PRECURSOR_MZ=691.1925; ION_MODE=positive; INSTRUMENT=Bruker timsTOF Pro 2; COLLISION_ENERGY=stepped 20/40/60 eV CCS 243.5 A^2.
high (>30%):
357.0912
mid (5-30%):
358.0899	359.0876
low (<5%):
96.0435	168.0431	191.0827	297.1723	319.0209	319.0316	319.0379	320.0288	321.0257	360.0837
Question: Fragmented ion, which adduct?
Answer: [2M+Na]+
Question: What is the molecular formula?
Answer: C13H22N2O4S2
Question: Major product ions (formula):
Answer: 357.0912 C13H22N2NaO4S2+
Question: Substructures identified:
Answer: amide, sulfonamide, thioether, furan
Question: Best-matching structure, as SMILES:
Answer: C(=O)(CSCc1ccc(S(=O)(=O)N(C)C)o1)N(C)C(C)C
